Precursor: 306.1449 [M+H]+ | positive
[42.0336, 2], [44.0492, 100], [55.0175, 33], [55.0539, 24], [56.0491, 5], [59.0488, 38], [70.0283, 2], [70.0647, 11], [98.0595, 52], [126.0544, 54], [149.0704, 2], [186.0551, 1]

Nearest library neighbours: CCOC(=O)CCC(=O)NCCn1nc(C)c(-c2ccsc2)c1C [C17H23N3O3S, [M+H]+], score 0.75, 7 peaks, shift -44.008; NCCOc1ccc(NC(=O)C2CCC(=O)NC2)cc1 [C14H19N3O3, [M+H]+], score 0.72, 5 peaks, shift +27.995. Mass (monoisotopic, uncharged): 305.1376. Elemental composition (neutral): C15H19N3O4. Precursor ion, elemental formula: C15H20N3O4+. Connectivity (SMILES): COCCNC(=O)CCc1nc(-c2ccc(OC)cc2)no1. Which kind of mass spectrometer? Orbitrap ID-X. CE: NCE 60%.
